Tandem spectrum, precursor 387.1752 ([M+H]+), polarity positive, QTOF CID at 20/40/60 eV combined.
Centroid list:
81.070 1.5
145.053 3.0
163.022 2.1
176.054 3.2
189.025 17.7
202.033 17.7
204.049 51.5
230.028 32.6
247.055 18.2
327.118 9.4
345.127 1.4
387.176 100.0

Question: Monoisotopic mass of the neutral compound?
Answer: 386.1664
Question: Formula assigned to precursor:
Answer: C21H27N2O3S+
Question: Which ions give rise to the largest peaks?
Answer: 327.118 C18H19N2O2S+, 230.028 C12H8NO2S+, 204.049 C11H10NOS+, 202.033 C11H8NOS+, 189.025 C10H7NOS+
Question: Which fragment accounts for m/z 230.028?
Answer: C12H8NO2S+
Question: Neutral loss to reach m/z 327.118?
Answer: C3H8O
Question: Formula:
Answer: C21H26N2O3S
Question: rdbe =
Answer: 10
Question: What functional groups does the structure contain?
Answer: amide, benzene ring, thiazole
Question: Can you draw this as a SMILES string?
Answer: CC(C)OC1CCC(NC(=O)c2cnc(-c3ccc4c(c3)CCO4)s2)CC1
